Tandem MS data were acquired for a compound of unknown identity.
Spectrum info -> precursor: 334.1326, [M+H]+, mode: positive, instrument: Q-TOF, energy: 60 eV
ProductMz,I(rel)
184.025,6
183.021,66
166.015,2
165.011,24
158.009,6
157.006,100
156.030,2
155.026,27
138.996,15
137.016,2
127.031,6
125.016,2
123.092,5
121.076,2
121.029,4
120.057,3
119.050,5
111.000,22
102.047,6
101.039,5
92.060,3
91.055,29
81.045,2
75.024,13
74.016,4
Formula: C17H20ClN3O2
Smiles: Clc1cc(CNCC2CCCn3ccnc32)cc2c1OCCO2
